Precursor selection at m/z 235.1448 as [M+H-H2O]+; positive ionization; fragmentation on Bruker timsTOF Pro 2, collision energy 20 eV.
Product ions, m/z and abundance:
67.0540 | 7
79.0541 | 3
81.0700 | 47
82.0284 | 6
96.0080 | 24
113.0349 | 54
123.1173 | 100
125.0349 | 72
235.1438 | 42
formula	C13H20N2O3
smiles	c1conc1C(=O)NCC(C)(O)C1CCCCC1
